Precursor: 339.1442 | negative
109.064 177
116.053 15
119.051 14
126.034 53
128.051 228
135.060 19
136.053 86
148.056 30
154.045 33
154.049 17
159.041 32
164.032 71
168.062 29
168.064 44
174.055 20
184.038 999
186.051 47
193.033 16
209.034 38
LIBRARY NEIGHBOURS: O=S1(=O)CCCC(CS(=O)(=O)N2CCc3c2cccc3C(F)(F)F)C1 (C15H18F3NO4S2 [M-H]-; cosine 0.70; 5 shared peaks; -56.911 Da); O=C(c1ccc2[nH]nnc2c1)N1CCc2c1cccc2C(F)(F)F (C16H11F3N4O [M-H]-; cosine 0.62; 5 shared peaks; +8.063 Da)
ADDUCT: [M-H]-
NEUTRAL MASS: 340.1511
FORMULA: C16H19F3N4O
SMILES: Cc1ccc(C(F)(F)F)cc1NCC(=O)Nc1c(C)nn(C)c1C
INSTRUMENT: Bruker timsTOF Pro 2
COLLISION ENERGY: 60 eV
CCS: 183.7
